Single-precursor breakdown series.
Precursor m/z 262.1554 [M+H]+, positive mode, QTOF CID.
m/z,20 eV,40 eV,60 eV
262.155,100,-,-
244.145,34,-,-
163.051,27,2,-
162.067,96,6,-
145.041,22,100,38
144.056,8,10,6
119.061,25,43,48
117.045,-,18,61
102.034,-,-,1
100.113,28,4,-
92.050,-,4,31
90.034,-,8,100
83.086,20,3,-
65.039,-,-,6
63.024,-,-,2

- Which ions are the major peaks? 244.145 C14H18N3O+; 162.067 C8H8N3O+; 145.041 C8H5N2O+; 119.061 C7H7N2+; 117.045 C7H5N2+; 100.113 C6H14N+; 92.050 C6H6N+; 83.086 C6H11+
- Formula: C14H19N3O2
- Structure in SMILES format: CC(C)CC(CO)NC(=O)c1nc2ccccc2[nH]1
